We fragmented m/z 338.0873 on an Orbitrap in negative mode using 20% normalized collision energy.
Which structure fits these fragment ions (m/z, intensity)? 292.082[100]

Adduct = [M+HCOO]-
Formula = C13H10F3N5
Smiles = FC(F)(F)c1cccc(CNc2ncnc3[nH]ncc23)c1
